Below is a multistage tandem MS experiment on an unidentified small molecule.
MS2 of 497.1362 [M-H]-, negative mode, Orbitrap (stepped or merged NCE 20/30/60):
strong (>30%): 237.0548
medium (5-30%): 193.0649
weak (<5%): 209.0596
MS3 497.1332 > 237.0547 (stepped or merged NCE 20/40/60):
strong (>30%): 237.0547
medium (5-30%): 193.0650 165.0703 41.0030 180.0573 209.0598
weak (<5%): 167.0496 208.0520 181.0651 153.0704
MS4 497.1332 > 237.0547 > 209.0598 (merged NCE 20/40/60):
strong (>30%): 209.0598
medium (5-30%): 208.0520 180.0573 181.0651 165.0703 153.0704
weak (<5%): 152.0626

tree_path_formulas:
C28H21N2O7- -(C13H12N2O4)-> C15H9O3- -(CO)-> C14H9O2-
- What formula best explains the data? C28H22N2O7
- Any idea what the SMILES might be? O=C(COc1ccc2c(-c3ccccc3)cc(=O)oc2c1)NC(Cc1c[nH]c2ccc(O)cc12)C(=O)O
- What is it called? EiM07-29406
